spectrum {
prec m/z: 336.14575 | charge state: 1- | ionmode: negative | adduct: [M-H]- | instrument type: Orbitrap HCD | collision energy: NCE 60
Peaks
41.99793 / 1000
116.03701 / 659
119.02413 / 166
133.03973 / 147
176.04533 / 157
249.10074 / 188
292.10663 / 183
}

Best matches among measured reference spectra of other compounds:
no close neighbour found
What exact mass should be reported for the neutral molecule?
337.1539
Possible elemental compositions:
C13H20ClN9 (0.0 ppm), C18H19N5O2 (-2.5 ppm), C16H18F3N5 (+4.7 ppm); 19 CHNOPSFCl formulas within 5 ppm
What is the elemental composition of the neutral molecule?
C18H19N5O2
What's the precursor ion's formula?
C18H18N5O2-
Which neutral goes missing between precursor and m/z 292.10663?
CH4N2
What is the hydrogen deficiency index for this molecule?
12
Groups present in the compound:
amide; benzene ring
Structure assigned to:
4-[5-(4-tert-butylphenoxy)-1H-tetraazol-1-yl]benzamide
Compound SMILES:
CC(C)(C)c1ccc(Oc2nnnn2-c2ccc(C(N)=O)cc2)cc1
